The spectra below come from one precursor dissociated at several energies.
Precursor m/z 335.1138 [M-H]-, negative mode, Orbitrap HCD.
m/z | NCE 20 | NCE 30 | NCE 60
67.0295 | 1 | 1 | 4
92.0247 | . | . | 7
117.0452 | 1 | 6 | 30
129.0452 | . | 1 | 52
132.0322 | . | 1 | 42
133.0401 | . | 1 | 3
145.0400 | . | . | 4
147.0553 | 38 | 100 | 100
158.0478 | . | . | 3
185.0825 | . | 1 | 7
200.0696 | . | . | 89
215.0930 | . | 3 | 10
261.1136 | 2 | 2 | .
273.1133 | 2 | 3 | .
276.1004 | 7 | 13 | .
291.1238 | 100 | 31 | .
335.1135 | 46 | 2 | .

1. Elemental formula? C18H16N4O3
2. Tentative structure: COc1ccc(Nc2nccc(Nc3cccc(C(=O)O)c3)n2)cc1
